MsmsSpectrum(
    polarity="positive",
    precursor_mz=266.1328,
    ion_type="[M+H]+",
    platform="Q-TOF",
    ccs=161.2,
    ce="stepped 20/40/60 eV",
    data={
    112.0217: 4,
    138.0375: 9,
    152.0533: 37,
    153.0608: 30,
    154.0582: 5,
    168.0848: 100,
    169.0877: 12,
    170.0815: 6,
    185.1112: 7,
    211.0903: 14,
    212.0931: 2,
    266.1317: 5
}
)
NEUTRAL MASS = 265.1249
FORMULA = C13H19N3OS
PRECURSOR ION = C13H20N3OS+
FRAGMENTS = 211.0903 C10H15N2OS+, 185.1112 C9H17N2S+, 168.0848 C9H14NS+, 153.0608 C8H11NS+, 152.0533 C8H10NS+, 138.0375 C7H8NS+, 112.0217 C5H6NS+
GROUPS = urea; thiazole; alkyne
SMILES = O=C(NCC#C)NC(C)c1nc(C(C)(C)C)cs1
